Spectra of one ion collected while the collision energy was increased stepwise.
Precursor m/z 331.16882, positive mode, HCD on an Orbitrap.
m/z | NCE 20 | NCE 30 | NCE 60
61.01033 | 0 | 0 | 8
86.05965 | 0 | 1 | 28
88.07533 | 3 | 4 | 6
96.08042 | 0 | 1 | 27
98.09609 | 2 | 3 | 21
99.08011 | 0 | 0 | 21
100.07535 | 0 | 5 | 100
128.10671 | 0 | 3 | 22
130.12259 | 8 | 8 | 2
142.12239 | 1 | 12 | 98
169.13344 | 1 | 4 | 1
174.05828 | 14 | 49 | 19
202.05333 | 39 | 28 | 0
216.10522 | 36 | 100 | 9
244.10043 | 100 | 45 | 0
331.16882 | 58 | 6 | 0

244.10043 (C11H18NO3S+) is most intense at low collision energy but is overtaken by 100.07535 (C5H10NO+) at high collision energy.
Precursor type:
[M+H]+
Annotate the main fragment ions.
244.10043 C11H18NO3S+, 216.10522 C10H18NO2S+, 202.05333 C8H12NO3S+, 174.05828 C7H12NO2S+, 142.12239 C8H16NO+, 128.10671 C7H14NO+, 100.07535 C5H10NO+, 99.08011 C6H11O+
Predicted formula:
C15H26N2O4S
Write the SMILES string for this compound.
COC1CN(C(=O)CSCC(=O)N2CCOCC2)CCC1C
